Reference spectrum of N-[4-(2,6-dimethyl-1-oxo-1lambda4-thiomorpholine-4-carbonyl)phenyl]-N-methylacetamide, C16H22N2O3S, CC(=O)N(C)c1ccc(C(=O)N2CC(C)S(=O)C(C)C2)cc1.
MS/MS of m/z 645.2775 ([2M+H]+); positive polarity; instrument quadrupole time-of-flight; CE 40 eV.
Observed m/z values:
m/z & Int. & ion \\
121.031 & 4 &  \\
130.066 & 4 & C9H8N+ \\
176.071 & 100 & C10H10NO2+ \\
176.077 & 17 &  \\
177.068 & 3 &  \\
178.079 & 7 &  \\
